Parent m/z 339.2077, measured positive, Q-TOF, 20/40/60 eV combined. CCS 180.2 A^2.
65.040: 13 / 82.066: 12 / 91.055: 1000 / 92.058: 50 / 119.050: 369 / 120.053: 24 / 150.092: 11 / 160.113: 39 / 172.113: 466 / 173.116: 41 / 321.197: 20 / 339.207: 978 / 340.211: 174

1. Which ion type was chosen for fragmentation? [M+H]+
2. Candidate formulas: C21H26N2O2 (+2.9 ppm), C16H24F2N6 (-7.8 ppm), C15H31ClN2O4 (+9.4 ppm); 29 CHNOPSFCl formulas within 10 ppm
3. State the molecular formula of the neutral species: C21H26N2O2
4. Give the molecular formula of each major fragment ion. 172.113 C12H14N+, 160.113 C11H14N+, 119.050 C8H7O+, 91.055 C7H7+
5. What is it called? N-[(1-benzyl-3-hydroxypyrrolidin-3-yl)methyl]-N,2-dimethylbenzamide
6. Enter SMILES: Cc1ccccc1C(=O)N(C)CC1(O)CCN(Cc2ccccc2)C1
